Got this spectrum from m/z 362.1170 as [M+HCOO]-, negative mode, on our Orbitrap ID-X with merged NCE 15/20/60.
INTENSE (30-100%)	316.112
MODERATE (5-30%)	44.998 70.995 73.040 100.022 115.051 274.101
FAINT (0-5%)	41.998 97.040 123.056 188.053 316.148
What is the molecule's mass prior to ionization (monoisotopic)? 317.1198
What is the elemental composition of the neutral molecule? C16H19N3O2S
Annotated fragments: 316.112 C16H18N3O2S-, 115.051 C4H7N2O2-, 73.040 C2H5N2O-
Losses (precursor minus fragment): CH2O2 (formic acid from the adduct) to 316.112
Moieties: amide, benzene ring, thiazole
Structure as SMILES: Cc1ccccc1-c1nc(C)c(CNC(=O)CNC(C)=O)s1
